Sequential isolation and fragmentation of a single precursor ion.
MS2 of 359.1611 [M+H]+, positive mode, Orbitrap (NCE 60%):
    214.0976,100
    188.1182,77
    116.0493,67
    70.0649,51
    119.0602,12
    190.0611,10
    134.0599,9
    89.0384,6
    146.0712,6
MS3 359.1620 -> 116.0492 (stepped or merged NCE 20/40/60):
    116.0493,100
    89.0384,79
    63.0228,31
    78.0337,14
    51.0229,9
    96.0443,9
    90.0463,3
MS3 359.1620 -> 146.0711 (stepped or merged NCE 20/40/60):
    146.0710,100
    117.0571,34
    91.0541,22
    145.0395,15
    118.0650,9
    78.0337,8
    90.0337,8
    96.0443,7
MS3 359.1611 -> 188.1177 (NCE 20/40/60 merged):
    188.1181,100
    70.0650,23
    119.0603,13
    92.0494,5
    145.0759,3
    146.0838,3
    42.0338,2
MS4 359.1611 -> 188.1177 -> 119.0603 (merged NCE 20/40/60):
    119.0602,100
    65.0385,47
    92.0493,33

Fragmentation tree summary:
C20H19N6O+ -(C12H11N3O)-> C8H8N3+
C20H19N6O+ -(C9H5N3O)-> C11H14N3+
1. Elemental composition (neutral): C20H18N6O
2. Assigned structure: Cc1ncn(-c2ccc(NC(=O)c3cc(-c4ccccn4)n[nH]3)cc2)c1C
